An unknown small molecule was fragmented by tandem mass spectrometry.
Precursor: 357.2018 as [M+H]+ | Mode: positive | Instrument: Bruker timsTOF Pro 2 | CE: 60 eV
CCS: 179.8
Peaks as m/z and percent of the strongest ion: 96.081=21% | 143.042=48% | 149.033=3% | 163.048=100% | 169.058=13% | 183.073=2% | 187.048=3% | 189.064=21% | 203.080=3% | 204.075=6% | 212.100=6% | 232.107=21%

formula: C16H23F3N6
smiles: CC(C)Cn1ncnc1CN1CCCC(c2ncc(C(F)(F)F)[nH]2)C1
